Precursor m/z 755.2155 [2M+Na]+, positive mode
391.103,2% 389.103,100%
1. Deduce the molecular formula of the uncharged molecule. C19H15FN4O3
2. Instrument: Bruker timsTOF Pro 2
3. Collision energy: 40 eV
4. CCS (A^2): 256.1
